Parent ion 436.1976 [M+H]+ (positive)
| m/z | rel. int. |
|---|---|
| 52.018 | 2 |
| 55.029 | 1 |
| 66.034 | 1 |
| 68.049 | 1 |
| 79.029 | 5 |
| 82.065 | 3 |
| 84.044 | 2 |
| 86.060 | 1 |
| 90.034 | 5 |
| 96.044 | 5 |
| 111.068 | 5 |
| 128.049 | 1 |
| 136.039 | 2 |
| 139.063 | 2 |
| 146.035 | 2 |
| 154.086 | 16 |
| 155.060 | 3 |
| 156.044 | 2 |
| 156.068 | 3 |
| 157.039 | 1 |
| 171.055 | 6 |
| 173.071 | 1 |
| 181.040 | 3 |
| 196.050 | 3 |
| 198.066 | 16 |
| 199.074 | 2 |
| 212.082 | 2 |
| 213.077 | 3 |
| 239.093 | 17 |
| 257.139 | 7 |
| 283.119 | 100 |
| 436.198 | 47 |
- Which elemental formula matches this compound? C23H25N5O4
- Peak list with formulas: 283.119 C15H15N4O2+, 257.139 C14H17N4O+, 239.093 C13H11N4O+, 198.066 C11H8N3O+, 154.086 C8H12NO2+, 111.068 C6H9NO+, 90.034 C6H4N+, 79.029 C4H3N2+
- Any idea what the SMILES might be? COc1cc(NC(=O)Nc2cccc(-c3ccc(N4CCOCC4)nn3)c2)cc(OC)c1
- Give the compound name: 3-(3,5-DIMETHOXYPHENYL)-1-{3-[6-(MORPHOLIN-4-YL)PYRIDAZIN-3-YL]PHENYL}UREA
- Which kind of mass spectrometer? Orbitrap ID-X, MSn scans merged into one pseudo-MS2
- Energy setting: NCE 20/40/45/60 merged
